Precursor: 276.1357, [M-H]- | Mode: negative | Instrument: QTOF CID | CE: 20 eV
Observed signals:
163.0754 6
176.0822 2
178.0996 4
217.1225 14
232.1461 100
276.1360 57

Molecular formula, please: C14H19N3O3
What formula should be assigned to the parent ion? C14H18N3O3-
Proposed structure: COc1c(C)nc(C2CC2)nc1N1CCC(C(=O)O)C1
